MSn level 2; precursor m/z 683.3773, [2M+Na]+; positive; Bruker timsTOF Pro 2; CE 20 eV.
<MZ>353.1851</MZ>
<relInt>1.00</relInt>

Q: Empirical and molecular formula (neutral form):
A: C19H26N2O3
Q: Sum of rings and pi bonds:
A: 8
